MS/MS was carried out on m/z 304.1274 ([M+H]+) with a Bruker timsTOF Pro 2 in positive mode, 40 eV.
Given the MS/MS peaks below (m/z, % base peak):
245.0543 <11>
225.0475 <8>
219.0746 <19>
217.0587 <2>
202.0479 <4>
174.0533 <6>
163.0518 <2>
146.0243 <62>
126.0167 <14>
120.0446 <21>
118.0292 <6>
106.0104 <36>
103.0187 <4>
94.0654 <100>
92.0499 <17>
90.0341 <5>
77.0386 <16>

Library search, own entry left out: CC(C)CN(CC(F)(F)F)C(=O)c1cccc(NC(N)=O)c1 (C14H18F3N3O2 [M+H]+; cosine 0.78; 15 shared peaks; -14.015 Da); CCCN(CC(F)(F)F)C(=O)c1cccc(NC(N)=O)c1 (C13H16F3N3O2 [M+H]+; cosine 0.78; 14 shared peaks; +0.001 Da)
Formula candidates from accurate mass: C13H16F3N3O2 (+2.2 ppm), C10H18ClN7O2 (-3.1 ppm), C10H17N5O6 (+7.4 ppm); 32 CHNOPSFCl formulas within 10 ppm
Elemental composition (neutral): C13H16F3N3O2
Looking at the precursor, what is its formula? C13H17F3N3O2+
Which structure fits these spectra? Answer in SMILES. c1(C(=O)NCC(F)(F)F)cccc(NC(=O)NC(C)C)c1
